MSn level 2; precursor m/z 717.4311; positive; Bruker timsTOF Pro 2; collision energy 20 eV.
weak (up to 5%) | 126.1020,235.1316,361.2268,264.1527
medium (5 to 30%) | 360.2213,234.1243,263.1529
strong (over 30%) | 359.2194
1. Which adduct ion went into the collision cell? [2M+H]+
2. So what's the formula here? C18H26N6O2
3. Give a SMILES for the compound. CCN1C(=O)CC(C(=O)N(C)CCn2cccn2)C1c1cnn(C)c1C
